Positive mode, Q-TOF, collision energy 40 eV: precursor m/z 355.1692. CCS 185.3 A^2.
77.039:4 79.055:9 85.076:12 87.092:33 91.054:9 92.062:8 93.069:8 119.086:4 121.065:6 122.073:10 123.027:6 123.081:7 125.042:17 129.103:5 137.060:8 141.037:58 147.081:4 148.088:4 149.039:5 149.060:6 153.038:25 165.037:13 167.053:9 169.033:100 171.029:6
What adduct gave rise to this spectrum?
[M+H]+
Molecule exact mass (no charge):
354.1613
Top-ranked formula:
C17H26N2O4S
What's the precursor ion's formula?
C17H27N2O4S+
Write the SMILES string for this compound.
CCCOc1cc(C)c(C)cc1S(=O)(=O)N1CCN(C(C)=O)CC1
